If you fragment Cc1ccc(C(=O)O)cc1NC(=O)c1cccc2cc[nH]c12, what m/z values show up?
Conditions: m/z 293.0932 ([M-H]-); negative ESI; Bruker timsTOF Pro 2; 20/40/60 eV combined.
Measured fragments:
[116.051 505 [C8H6N-]; 206.098 33; 231.093 159 [C16H11N2-]; 249.103 909 [C16H13N2O-]; 293.093 1000 [C17H13N2O3-]]
Collision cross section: 166.3
